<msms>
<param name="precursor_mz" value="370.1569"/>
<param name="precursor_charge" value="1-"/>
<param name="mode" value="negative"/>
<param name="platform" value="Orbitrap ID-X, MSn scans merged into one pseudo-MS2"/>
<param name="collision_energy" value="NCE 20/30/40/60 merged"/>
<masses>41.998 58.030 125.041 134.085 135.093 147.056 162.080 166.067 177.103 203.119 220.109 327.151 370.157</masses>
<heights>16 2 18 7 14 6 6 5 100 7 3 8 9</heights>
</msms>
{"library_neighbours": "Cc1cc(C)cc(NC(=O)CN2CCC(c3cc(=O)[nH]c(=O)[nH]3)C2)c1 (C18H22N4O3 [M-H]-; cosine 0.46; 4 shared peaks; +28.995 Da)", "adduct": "[M-H]-", "neutral_mass": "371.1645", "formula": "C20H22FN3O3", "neutral_losses": "CHNO (isocyanic acid) to 327.151", "smiles": "CC(=O)Nc1c(C)cc(NC(=O)NC2COc3ccc(F)cc3C2)cc1C", "name": "N-(4-{[(6-fluoro-3,4-dihydro-2H-1-benzopyran-3-yl)carbamoyl]amino}-2,6-dimethylphenyl)acetamide"}
